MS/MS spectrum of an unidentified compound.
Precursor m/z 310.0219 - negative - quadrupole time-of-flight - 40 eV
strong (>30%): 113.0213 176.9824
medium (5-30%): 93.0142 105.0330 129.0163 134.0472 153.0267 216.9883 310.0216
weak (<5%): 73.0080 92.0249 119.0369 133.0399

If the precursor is [M-H]-, then M = 310.0219 + 1.0073 = 311.0292 Da.
Only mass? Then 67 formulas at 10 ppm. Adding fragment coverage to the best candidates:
C11H7F2N5O2S +1.0 ppm, 100%
C10H9ClF3N3O3 +2.3 ppm, 100%
C8H8F3N5O3S -2.6 ppm, 100%
C10H6FN5O6 -3.3 ppm, 100%
C8H5F4N5O4 +4.5 ppm, 100%
Both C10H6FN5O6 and C11H7F2N5O2S rationalize the MS/MS pattern to the same extent, and the correct formula is C11H7F2N5O2S (+1.0 ppm, RDBE 10).
Fragment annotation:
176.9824 C6H3F2O2S-, loss of C5H3N5
134.0472 C5H4N5-, loss of C6H2F2O2S
119.0369 C5H3N4-, loss of C6H3F2NO2S
113.0213 C6H3F2-, loss of C5H3N5O2S
93.0142 C6H2F-, loss of C5H4FN5O2S
Cleaved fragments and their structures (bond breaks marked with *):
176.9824 *S(=O)(=O)c1cc(F)cc(F)c1
134.0472 *Nc1nc2ncccn2n1
119.0369 *c1nc2ncccn2n1
113.0213 *c1cc(F)cc(F)c1
Final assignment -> 3,5-difluoro-N-{[1,2,4]triazolo[1,5-a]pyrimidin-2-yl}benzene-1-sulfonamide, C11H7F2N5O2S, O=S(=O)(Nc1nc2ncccn2n1)c1cc(F)cc(F)c1
